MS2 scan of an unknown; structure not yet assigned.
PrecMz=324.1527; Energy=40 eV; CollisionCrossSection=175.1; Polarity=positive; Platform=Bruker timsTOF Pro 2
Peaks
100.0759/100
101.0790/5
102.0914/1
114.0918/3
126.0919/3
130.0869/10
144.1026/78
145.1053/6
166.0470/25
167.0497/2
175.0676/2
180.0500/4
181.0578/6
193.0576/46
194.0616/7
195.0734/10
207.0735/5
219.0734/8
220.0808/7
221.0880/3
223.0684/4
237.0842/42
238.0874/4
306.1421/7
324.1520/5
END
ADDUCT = [M+H]+
NEUTRAL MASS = 323.1445
PRECURSOR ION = C16H20F2N3O2+
FRAGMENTS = 193.0576 C10H7F2N2+, 144.1026 C7H14NO2+, 100.0759 C5H10NO+
DIAGNOSTIC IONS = 100.0759 = methylene-morpholinium
FORMULA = C16H19F2N3O2
RDBE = 8
GROUPS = alcohol; tertiary amine; aniline nitrogen; benzene ring; pyridine; morpholine; aryl fluoride
SMILES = OC(CNc1ccnc2c(F)ccc(F)c12)CN1CCOCC1
NAME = 1-[(5,8-difluoroquinolin-4-yl)amino]-3-(morpholin-4-yl)propan-2-ol
